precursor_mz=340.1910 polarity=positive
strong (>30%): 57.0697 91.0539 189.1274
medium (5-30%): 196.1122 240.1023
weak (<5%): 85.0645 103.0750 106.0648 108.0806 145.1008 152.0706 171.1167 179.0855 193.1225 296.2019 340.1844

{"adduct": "[M+H]+", "neutral_mass": "339.1834", "candidate_formulas": "C12H27FN5O3P (+0.5 ppm), C21H25NO3 (+0.8 ppm), C13H29N3O5S (+2.7 ppm), C11H26FN7O2S (-4.6 ppm); 16 CHNOPSFCl formulas within 5 ppm", "formula": "C21H25NO3", "diagnostic_ions": "91.0539 = benzyl/tropylium; 57.0697 = butyl cation", "smiles": "CC(C)(C)C(=O)CC(NC(=O)OCc1ccccc1)c1ccccc1", "name": "benzyl 4,4-dimethyl-3-oxo-1-phenylpentylcarbamate", "instrument": "Orbitrap ID-X", "collision_energy": "15% (normalized)"}
